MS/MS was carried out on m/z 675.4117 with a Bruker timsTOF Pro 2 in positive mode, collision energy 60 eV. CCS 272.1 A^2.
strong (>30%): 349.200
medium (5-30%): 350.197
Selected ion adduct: [2M+Na]+
Calc. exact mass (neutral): 326.2107
Neutral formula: C19H26N4O
